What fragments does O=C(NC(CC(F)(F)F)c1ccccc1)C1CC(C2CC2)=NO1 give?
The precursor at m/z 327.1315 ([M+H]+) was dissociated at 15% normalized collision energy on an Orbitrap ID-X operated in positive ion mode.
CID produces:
n	mz	relative abundance
1	109.045	3
2	110.060	4
3	120.044	3
4	137.071	25
5	155.081	81
6	157.133	3
7	173.057	100
8	213.088	14
9	309.121	3
10	327.130	3
